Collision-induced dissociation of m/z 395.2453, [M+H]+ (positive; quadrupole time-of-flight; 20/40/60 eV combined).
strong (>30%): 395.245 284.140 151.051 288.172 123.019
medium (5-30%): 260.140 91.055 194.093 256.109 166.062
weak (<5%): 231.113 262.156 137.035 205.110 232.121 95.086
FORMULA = C23H30N4O2
GROUPS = amide, tertiary amine, benzene ring, piperazine, pyrazole
SMILES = O=C(c1cnn2c1OCCC2)N1CCN(Cc2ccccc2)C2(CCCCC2)C1
